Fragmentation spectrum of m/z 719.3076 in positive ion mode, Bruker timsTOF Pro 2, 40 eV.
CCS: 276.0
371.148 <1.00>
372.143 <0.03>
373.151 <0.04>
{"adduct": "[2M+Na]+", "formula": "C20H20N4O2"}
